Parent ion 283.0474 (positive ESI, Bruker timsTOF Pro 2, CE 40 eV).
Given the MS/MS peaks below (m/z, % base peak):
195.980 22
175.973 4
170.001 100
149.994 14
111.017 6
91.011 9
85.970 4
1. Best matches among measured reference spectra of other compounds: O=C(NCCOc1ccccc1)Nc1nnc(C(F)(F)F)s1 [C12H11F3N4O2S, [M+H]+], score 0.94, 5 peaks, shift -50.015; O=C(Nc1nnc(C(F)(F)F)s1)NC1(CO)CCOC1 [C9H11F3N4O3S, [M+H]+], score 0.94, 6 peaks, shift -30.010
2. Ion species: [M+H]+
3. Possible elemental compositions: C8H9F3N4O2S (+1.0 ppm), C5H10F4N4O3S (-3.0 ppm), C12H17Cl2FS (-3.8 ppm), C11H14ClF2O2P (+4.7 ppm), C10H16ClFN2S2 (-9.3 ppm); 52 CHNOPSFCl formulas within 10 ppm
4. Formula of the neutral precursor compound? C8H9F3N4O2S
5. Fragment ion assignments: 195.980 C4HF3N3OS+
6. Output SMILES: s1c(NC(=O)NC2CC(O)C2)nnc1C(F)(F)F
